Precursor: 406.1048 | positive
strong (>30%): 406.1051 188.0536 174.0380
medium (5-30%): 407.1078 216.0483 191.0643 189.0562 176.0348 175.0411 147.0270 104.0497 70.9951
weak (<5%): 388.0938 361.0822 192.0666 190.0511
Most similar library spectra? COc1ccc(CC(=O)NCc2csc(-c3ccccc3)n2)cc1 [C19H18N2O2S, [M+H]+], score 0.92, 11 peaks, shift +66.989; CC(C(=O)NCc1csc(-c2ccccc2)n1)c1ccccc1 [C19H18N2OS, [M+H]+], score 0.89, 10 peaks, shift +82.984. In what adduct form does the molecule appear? [M+H]+. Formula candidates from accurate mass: C22H19N3OS2 (+1.4 ppm), C12H23ClF2N5O2PS (+2.1 ppm), C12H22F6NO3PS (+3.2 ppm), C16H16ClN7O4 (+5.7 ppm), C12H14F3N9O2S (+7.9 ppm); 182 CHNOPSFCl formulas within 10 ppm. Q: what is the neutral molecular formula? C22H19N3OS2. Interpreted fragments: 216.0483 C12H10NOS+; 191.0643 C10H11N2S+; 188.0536 C11H10NS+; 174.0380 C10H8NS+; 104.0497 C7H6N+. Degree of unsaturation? 15. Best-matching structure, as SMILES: Cc1nc(-c2ccc(CC(=O)NCc3csc(-c4ccccc4)n3)cc2)cs1. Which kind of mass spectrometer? Bruker timsTOF Pro 2. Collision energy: 20/40/60 eV combined. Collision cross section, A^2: 201.8.
